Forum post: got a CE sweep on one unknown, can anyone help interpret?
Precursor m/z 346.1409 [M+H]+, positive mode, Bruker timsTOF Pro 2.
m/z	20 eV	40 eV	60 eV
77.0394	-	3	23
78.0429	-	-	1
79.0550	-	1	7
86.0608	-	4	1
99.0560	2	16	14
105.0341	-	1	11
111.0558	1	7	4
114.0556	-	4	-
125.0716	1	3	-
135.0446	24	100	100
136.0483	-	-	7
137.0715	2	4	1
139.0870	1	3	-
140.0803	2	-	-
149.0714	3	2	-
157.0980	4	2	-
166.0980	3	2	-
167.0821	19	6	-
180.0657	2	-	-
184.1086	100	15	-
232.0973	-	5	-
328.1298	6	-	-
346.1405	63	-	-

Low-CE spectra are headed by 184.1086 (C8H14N3O2+); high-CE spectra are headed by 135.0446 (C8H7O2+).
FRAGMENTS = 184.1086 C8H14N3O2+; 167.0821 C8H11N2O2+; 135.0446 C8H7O2+; 105.0341 C7H5O+; 99.0560 C4H7N2O+; 77.0394 C6H5+
FORMULA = C17H19N3O5
SMILES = Cn1cc(OC2COCC2NC(=O)Cc2ccc3c(c2)OCO3)cn1
